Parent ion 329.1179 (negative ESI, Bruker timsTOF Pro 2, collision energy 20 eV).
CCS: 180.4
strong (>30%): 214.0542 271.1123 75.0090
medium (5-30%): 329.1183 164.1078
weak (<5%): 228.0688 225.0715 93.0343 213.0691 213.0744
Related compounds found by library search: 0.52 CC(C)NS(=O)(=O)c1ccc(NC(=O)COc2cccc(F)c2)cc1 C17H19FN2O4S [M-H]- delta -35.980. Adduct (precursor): [M-H]-. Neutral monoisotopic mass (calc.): 330.1249. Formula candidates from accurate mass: C14H22N2O5S (+0.7 ppm), C14H28ClFOS2 (-0.7 ppm), C13H20FN4O3P (-1.6 ppm), C9H17F3N6O4 (-3.5 ppm), C8H20F2N8S2 (+9.5 ppm); 64 CHNOPSFCl formulas within 10 ppm. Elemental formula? C14H22N2O5S. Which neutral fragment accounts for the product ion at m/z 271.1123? C2H2O2. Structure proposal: CC(C)NS(=O)(=O)c1ccc(OCC(=O)NCCCO)cc1.
